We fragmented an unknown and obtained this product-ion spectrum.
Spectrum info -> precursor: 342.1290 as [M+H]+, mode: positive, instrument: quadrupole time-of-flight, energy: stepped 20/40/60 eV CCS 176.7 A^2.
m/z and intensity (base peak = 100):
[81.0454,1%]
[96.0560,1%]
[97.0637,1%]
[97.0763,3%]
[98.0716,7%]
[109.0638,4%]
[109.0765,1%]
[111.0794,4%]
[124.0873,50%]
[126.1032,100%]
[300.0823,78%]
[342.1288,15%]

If [M+H]+ is correct, the neutral compound is 342.1290 - 1.0073 = 341.1217 Da.
Formula: C15H20FN3O3S, +2.3 ppm, RDBE 7 (one of 64 candidates at 10 ppm).
Sub-formulas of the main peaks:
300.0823 C12H15FN3O3S+, loss of propene (C3H6)
126.1032 C6H12N3+, loss of C9H9FO3S
124.0873 C6H10N3+, loss of C9H11FO3S
98.0716 C4H8N3+, loss of C11H13FO3S
97.0763 C5H9N2+, loss of C10H12FNO3S
Pretty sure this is CCc1cc(NS(=O)(=O)c2cc(F)ccc2OC(C)C)n(C)n1 - formula checks out as C15H20FN3O3S.
